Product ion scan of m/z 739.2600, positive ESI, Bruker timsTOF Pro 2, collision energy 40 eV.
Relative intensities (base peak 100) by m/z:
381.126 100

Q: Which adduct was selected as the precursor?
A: [2M+Na]+
Q: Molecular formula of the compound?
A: C19H22N2O3S
Q: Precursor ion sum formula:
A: C38H44N4NaO6S2+
